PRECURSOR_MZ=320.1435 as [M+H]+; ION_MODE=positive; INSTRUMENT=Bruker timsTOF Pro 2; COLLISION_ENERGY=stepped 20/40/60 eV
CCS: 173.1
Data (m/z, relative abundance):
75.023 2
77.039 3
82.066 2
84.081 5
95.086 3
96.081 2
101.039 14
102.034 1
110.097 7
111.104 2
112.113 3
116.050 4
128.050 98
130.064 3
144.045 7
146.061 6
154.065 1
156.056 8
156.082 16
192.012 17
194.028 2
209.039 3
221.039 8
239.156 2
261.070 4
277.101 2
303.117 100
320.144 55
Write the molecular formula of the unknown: C16H21N3O2S
Structural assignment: O=S(=O)(c1cccc2cnccc12)N1CCCCC1C(C)N
